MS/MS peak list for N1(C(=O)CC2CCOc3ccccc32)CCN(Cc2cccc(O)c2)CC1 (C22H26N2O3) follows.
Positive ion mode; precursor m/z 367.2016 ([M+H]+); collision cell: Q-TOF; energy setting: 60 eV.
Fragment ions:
-----
(77.039, 23) = C6H5+
(79.055, 11) = C6H7+
(103.055, 4) = C8H7+
(105.070, 39) = C8H9+
(107.050, 100) = C7H7O+
(131.049, 5) = C9H7O+
(133.065, 33) = C9H9O+
-----
